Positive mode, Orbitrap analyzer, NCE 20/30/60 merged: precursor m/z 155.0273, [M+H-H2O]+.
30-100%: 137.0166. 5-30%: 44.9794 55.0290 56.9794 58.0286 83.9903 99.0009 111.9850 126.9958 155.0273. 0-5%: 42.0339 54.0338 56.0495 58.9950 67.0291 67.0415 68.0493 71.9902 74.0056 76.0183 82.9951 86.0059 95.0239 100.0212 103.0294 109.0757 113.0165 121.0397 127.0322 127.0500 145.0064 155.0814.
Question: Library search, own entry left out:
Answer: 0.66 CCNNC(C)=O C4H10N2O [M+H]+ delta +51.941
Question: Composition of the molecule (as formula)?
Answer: C6H8N2O2S
Question: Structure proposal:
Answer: CCNc1scnc1C(=O)O
